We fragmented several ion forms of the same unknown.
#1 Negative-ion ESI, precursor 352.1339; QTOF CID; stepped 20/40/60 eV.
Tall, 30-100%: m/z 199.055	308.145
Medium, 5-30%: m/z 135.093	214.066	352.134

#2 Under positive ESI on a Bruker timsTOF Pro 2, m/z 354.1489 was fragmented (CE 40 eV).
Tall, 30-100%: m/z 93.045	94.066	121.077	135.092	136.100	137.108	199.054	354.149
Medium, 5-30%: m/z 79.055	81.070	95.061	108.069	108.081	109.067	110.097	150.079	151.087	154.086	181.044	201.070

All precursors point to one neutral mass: 353.1412 from 352.1339 as [M-H]-; 353.1416 from 354.1489 as [M+H]+.
FORMULA	C16H23N3O4S
FRAGMENTS	from the [M+H]+ precursor, 137.108 C8H13N2+; 136.100 C8H12N2+; 135.092 C8H11N2+; 121.077 C7H9N2+; 93.045 C5H5N2+
SMILES	O=S(=O)(c1c2c(nn1C)CCCC2)N1CC(C(=O)O)C(C2CC2)C1
